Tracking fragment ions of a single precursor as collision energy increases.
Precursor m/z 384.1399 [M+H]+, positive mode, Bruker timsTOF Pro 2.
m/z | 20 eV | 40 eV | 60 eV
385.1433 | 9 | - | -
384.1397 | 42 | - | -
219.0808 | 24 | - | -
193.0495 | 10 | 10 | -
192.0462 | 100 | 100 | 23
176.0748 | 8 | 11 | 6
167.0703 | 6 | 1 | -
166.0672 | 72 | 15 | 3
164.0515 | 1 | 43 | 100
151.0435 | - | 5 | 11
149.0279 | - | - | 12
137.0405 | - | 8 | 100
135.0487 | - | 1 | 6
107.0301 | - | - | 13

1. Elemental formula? C17H22FN3O4S
2. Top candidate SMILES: COc1ccc(F)c2[nH]c(C(=O)NCC3CCN(S(C)(=O)=O)CC3)cc12
